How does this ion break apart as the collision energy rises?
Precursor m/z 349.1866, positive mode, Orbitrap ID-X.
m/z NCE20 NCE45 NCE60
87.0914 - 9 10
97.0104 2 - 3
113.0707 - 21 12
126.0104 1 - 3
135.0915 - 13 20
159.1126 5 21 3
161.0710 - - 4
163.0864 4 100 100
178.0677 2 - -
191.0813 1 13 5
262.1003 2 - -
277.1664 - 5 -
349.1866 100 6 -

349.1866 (C17H25N4O4+) dominates at low energy and 163.0864 (C9H11N2O+) at high energy.
Which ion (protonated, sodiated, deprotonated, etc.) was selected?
[M+H]+
Exercise: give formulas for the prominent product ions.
191.0813 C10H11N2O2+, 163.0864 C9H11N2O+, 159.1126 C7H15N2O2+, 135.0915 C8H11N2+, 113.0707 C5H9N2O+, 87.0914 C4H11N2+
Molecular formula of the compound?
C17H24N4O4
Candidate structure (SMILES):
c12cc(=O)n(C)nc1CCC(C(=O)N1CCN(C(=O)OCC)CC1)C2
